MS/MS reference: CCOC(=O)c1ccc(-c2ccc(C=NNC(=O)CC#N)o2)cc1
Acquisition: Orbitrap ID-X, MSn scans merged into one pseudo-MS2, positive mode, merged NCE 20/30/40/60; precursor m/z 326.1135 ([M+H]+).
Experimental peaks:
mass: [326.1130,159.0439,214.0499,242.0812,187.0753,131.0490,280.0718,298.0823,115.0541,185.0708,215.0577,231.0765]
abundance: [100,71,42,29,26,25,23,22,14,13,11,11]
label: ["C17H16N3O4+","C10H7O2+","C12H8NO3+","C14H12NO3+","C12H11O2+","C9H7O+","C15H10N3O3+","C15H12N3O4+","C9H7+","C11H9N2O+","C12H9NO3+","C12H11N2O3+"]
